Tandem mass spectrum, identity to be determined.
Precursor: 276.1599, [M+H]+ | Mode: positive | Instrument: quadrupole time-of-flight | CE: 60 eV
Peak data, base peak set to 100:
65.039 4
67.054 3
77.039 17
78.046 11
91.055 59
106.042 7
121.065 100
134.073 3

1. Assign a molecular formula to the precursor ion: C16H22NO3+
2. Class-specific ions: 77.039 = phenyl
3. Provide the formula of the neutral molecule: C16H21NO3
4. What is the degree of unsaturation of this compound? 7
5. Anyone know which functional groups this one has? amide, alcohol, methoxy, benzene ring
6. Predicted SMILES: COc1cccc(C2(C(=O)N3CC(O)C3)CCCC2)c1
